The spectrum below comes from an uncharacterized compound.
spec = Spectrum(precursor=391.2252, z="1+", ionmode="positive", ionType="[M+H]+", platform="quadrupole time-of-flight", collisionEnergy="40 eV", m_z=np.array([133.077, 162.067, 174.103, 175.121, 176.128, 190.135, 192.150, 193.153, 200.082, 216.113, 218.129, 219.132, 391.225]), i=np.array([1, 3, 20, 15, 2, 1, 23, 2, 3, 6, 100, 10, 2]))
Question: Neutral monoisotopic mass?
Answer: 390.2168
Question: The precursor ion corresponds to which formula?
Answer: C22H27N6O+
Question: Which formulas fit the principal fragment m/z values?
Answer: 218.129 C12H16N3O+, 216.113 C12H14N3O+, 192.150 C11H18N3+, 175.121 C11H15N2+, 174.103 C10H12N3+
Question: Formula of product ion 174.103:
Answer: C10H12N3+
Question: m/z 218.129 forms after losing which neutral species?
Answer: C10H11N3
Question: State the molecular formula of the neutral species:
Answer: C22H26N6O
Question: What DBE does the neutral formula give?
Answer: 13
Question: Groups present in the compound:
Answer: urea, benzene ring, pyridine, piperidine, pyrazole
Question: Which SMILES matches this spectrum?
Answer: C1CCCCN1c1cc(CNC(=O)Nc2nn(C)cc2-c2ccccc2)ccn1
